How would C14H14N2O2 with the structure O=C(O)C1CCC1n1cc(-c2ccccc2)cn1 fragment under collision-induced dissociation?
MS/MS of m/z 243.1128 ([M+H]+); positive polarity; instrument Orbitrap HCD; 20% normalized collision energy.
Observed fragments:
S >30%: 171.092 225.102 243.113
M 5-30%: 81.034 55.018 197.108 53.039
W <5%: 73.028
